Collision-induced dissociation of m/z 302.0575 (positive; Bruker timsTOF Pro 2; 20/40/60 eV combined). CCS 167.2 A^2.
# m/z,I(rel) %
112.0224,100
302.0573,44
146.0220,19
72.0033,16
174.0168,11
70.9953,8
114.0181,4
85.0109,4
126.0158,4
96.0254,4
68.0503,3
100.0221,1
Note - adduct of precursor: [M+H]+. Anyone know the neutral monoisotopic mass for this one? 301.0497. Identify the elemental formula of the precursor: C12H11F3N3OS+. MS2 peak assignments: 174.0168 C7H3F3NO+; 146.0220 C6H3F3N+. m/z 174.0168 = C7H3F3NO+. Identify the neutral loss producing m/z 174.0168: C5H8N2S. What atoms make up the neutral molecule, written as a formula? C12H10F3N3OS. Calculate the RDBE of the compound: 8. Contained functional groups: amide, pyridine, thiazole, trifluoromethyl. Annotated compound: N-[(4-methyl-1,3-thiazol-2-yl)methyl]-6-(trifluoromethyl)pyridine-3-carboxamide. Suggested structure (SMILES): Cc1csc(CNC(=O)c2ccc(C(F)(F)F)nc2)n1.
